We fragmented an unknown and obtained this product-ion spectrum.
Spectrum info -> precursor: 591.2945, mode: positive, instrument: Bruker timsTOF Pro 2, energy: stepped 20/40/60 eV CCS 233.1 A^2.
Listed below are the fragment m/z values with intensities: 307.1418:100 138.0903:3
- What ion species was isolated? [2M+Na]+
- Give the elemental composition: C17H20N2O2
- Propose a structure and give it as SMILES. CC1(O)CCCN(C(=O)c2ccc(-c3ccccc3)[nH]2)C1
